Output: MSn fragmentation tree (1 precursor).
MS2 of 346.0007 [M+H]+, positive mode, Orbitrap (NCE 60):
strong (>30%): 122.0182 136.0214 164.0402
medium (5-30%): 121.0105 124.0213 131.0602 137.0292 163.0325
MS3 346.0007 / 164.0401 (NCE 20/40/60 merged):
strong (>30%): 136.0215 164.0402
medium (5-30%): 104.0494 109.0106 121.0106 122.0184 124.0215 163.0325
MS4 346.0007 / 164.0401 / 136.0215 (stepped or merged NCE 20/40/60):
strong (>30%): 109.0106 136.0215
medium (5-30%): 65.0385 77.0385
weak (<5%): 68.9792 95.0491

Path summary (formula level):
C15H13BrN3S+, minus C7H5BrN gives C8H8N2S+, minus CH2N gives C7H6NS+
formula: C15H12BrN3S
smiles: Cn1c(=NN=Cc2ccc(Br)cc2)sc2ccccc21
